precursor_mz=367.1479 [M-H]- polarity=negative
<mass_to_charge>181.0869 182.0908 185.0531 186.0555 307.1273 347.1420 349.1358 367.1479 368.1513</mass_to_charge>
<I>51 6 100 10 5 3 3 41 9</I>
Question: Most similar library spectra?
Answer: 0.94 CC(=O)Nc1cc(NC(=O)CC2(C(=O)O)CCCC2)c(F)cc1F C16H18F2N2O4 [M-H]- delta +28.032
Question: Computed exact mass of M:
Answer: 368.1548
Question: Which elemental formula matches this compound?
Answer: C18H22F2N2O4
Question: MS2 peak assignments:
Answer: 307.1273 C16H17F2N2O2-; 185.0531 C8H7F2N2O-; 181.0869 C10H13O3-
Question: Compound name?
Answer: 1-{[(5-acetamido-2,4-difluorophenyl)carbamoyl]methyl}cycloheptane-1-carboxylic acid
Question: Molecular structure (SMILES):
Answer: CC(=O)Nc1cc(NC(=O)CC2(C(=O)O)CCCCCC2)c(F)cc1F
Question: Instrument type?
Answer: Bruker timsTOF Pro 2
Question: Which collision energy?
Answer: 20 eV
Question: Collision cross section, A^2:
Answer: 188.2
